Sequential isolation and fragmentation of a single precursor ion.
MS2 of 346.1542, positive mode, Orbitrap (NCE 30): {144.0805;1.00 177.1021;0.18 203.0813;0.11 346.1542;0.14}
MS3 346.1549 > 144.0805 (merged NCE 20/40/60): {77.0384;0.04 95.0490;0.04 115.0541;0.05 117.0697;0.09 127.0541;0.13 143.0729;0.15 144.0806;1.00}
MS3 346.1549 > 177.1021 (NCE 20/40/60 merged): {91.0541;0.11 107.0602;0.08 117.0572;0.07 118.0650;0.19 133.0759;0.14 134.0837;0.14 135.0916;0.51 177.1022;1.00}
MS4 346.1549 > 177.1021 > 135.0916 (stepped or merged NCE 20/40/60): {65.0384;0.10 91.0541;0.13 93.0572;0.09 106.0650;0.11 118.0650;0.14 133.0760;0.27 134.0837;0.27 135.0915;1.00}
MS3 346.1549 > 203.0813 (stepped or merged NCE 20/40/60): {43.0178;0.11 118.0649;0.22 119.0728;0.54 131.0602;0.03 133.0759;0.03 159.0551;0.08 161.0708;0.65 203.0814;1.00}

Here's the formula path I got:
C21H20N3O2+ -(C11H10N2O2)-> C10H10N+
C21H20N3O2+ -(C11H7NO)-> C10H13N2O+ -(C2H2O)-> C8H11N2+
C21H20N3O2+ -(C10H9N)-> C11H11N2O2+
{"adduct": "[M+H]+", "formula": "C21H19N3O2", "smiles": "C(C)(=O)N1CCc2cc(NC(=O)Nc3cccc4ccccc34)ccc21"}
